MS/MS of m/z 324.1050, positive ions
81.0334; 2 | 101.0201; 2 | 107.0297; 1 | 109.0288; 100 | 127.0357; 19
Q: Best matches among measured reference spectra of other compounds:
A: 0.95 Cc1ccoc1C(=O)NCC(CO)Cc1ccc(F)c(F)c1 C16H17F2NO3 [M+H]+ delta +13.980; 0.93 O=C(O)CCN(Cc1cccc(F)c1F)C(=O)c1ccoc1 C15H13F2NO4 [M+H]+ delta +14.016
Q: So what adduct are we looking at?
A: [M+H]+
Q: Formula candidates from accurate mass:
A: C9H21ClF2N3O3P (0.0 ppm), C10H19FN5O2PS (-1.2 ppm), C16H15F2NO4 (+2.5 ppm), C15H17NO7 (-8.6 ppm), C11H22ClN5S2 (-8.6 ppm); 58 CHNOPSFCl formulas within 10 ppm
Q: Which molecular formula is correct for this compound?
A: C16H15F2NO4
Q: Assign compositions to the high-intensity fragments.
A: 127.0357 C7H5F2+, 109.0288 C6H5O2+
Q: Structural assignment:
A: Cc1occc1C(=O)N(CCC(=O)O)Cc1cccc(F)c1F
Q: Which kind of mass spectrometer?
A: Bruker timsTOF Pro 2
Q: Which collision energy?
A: 60 eV
Q: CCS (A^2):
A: 164.7
